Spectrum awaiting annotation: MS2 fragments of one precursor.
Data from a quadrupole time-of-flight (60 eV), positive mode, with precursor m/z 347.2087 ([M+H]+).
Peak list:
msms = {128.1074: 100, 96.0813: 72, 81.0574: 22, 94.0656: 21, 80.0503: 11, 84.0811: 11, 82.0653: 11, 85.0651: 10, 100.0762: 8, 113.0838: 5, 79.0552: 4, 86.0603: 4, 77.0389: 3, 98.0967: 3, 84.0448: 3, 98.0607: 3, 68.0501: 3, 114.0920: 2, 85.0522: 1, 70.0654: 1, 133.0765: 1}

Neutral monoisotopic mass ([M+H]+): 347.2087 - 1.0073 = 346.2014 Da
27 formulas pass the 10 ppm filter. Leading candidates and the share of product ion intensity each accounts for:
C15H27FN4O4 -0.6 ppm, 100%
C18H26N4O3 +2.7 ppm, 100%
C23H26N2O -8.9 ppm, 100%
Fragment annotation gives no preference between C18H26N4O3 and C23H26N2O; C18H26N4O3 is the formula (+2.7 ppm, RDBE 8).
Identify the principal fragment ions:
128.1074 C7H14NO+, loss of C11H13N3O2
96.0813 C6H10N+, loss of C12H17N3O3
94.0656 C6H8N+, loss of C12H19N3O3
84.0811 C5H10N+, loss of C13H17N3O3
82.0653 C5H8N+, loss of C13H19N3O3
81.0574 C5H7N+, loss of C13H20N3O3
80.0503 C5H6N+, loss of C13H21N3O3
It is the C18H26N4O3 compound drawn as COC1CC(CN(C)CC(=O)N2CC(=O)Nc3ccccc32)N(C)C1.
